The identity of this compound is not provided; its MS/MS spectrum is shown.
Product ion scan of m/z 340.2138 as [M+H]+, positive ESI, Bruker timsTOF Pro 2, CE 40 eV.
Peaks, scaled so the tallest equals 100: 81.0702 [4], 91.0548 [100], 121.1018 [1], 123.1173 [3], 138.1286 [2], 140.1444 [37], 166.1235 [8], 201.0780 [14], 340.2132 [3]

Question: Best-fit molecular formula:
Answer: C19H25N5O
Question: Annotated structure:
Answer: N(C(=O)N1CCC2CCCCC2C1)c1ncn(Cc2ccccc2)n1
Question: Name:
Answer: N-(1-benzyl-1H-1,2,4-triazol-3-yl)-decahydroisoquinoline-2-carboxamide
